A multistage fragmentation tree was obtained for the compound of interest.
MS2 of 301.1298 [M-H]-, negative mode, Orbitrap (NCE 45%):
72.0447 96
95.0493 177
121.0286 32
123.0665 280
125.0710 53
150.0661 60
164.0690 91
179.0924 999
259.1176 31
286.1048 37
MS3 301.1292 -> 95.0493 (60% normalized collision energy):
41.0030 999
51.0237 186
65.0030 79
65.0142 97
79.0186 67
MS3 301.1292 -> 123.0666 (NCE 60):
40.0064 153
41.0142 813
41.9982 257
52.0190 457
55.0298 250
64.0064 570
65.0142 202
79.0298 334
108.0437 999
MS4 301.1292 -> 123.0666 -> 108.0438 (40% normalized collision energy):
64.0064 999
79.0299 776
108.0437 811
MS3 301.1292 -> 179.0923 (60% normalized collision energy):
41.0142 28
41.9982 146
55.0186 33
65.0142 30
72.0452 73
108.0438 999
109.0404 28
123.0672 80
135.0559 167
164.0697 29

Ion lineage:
C15H17N4O3- -(C9H10N4O2)-> C6H7O-
Candidate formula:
C15H18N4O3
Which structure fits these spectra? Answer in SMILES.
Cc1cc(C(=O)Nc2nn(C)c3c2CC(C)C(=O)N3)c(C)o1
